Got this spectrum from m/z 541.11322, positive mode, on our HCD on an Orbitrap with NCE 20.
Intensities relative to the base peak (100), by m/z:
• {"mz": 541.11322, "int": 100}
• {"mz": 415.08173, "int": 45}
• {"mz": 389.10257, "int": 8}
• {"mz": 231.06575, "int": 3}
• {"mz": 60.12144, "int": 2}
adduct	[M+H]+
candidate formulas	C32H23ClFO3P (+0.4 ppm), C30H20O10 (+0.5 ppm), C18H23F2N4O11P (-1.8 ppm), C21H26Cl2F3N4O3P (-2.3 ppm), C19H28Cl2FN6O3PS (+3.2 ppm); 358 CHNOPSFCl formulas within 5 ppm
formula	C30H20O10
class	Flavonoids / Biflavonoids and polyflavonoids
smiles	C1(=O)c2c(O)cc(O)cc2OC(c2ccc(O)cc2)C1c1c(O)cc(O)c2c(=O)cc(-c3ccc(O)cc3)oc12
name	Volkensiflavone
reported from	Garcinia multiflora, Garcinia macrophylla, Garcinia brasiliensis and others
